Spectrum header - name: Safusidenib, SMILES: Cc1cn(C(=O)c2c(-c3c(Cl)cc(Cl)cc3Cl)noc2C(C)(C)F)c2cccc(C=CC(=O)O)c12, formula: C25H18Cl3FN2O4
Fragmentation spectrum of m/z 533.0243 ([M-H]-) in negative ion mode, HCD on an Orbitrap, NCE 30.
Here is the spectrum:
# strong (30-100%)
156.0813 [C11H10N-] 311.1189 533.0235 [C25H17Cl3FN2O4-]
# medium (5-30%)
129.0346 178.9218 [C6H2Cl3-] 298.0176 391.0037 [C21H9Cl2N2O2-] 497.0459 [C25H16Cl2FN2O4-]
